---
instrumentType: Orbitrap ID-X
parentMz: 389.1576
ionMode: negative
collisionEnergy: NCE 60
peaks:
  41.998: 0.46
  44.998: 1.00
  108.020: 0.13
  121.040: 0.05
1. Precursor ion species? [M+HCOO]-
2. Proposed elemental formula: C16H20N6O3
3. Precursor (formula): C17H21N6O5-
4. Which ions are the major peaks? 121.040 C6H5N2O-; 108.020 C4H2N3O-; 41.998 CNO-
5. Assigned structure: NC(=O)c1ccc(C(=O)Nc2cnn(CCN3CCOCC3)c2)nc1
